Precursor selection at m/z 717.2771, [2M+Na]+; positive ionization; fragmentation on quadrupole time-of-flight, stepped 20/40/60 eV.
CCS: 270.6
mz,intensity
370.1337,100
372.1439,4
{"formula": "C18H19F2N3O2", "fragments": "370.1337 C18H19F2N3NaO2+"}
